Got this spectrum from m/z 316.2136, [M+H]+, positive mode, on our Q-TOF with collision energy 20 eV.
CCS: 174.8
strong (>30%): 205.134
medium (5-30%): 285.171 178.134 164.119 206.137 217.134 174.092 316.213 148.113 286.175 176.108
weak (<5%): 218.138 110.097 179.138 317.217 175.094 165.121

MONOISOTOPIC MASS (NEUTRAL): 315.2059
Possible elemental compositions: C17H25N5O (+1.3 ppm), C17H33NS2 (+2.8 ppm), C14H29N5OS (-9.4 ppm); 11 CHNOPSFCl formulas within 10 ppm
Predicted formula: C17H25N5O
Major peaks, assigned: 285.171 C16H21N4O+; 217.134 C13H17N2O+; 205.134 C12H17N2O+; 178.134 C10H16N3+; 164.119 C9H14N3+
Propose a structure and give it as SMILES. C(Cn1cccn1)N1CCCCC1c1ccc(C(=O)NC)n1C
